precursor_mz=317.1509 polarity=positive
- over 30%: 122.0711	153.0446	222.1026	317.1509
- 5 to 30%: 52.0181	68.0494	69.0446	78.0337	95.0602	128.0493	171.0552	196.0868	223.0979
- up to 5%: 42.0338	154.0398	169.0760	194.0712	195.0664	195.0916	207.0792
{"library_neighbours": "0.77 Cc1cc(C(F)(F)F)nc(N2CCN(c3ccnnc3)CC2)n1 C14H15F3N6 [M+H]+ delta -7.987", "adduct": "[M+H]+", "formula": "C18H16N6", "fragments": "223.0979 C13H11N4+, 222.1026 C14H12N3+, 196.0868 C12H10N3+, 195.0916 C13H11N2+, 153.0446 C10H5N2+, 128.0493 C9H6N+, 122.0711 C6H8N3+, 68.0494 C4H6N+", "smiles": "c1cccc2nc(N3CCN(c4ccncn4)CC3)c(C#N)cc12", "instrument": "Orbitrap ID-X, MSn scans merged into one pseudo-MS2", "collision_energy": "NCE 20/40/45/60 merged"}
